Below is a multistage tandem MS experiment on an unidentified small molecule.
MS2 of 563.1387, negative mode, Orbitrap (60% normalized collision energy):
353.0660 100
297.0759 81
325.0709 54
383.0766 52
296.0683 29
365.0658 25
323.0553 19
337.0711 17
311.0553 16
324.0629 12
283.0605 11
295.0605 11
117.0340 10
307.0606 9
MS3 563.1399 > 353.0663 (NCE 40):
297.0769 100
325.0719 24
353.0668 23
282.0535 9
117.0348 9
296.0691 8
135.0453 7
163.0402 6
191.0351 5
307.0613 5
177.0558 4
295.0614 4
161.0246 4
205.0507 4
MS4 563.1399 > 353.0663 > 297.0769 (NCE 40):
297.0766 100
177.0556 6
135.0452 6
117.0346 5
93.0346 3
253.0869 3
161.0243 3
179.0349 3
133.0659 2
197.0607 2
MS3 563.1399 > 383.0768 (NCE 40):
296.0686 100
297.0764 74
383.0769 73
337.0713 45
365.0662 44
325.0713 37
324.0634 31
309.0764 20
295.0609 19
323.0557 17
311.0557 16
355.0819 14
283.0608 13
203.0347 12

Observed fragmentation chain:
C26H27O14- -(C7H14O7)-> C19H13O7- -(C2O2)-> C17H13O5-
C26H27O14- -(C6H12O6)-> C20H15O8-
PRECURSOR_TYPE: [M-H]-. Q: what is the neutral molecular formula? C26H28O14. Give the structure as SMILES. O=c1cc(-c2ccc(O)cc2)oc2c(C3OC(CO)C(O)C(O)C3O)c(O)c(C3OCC(O)C(O)C3O)c(O)c12. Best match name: Vicenin-1. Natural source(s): Passiflora incarnata, Vicia faba, among others.
